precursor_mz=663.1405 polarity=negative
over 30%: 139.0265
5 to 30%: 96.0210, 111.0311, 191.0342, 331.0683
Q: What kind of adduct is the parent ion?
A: [2M-H]-
Q: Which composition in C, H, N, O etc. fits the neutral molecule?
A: C15H13FN4O2S
Q: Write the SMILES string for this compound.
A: Cc1sc(C(=O)NCc2n[nH]c(=O)[nH]2)cc1-c1ccc(F)cc1
Q: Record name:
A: 4-(4-fluorophenyl)-5-methyl-N-[(5-oxo-4,5-dihydro-1H-1,2,4-triazol-3-yl)methyl]thiophene-2-carboxamide
Q: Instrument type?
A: Bruker timsTOF Pro 2
Q: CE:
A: 60 eV
Q: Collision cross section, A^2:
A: 232.3
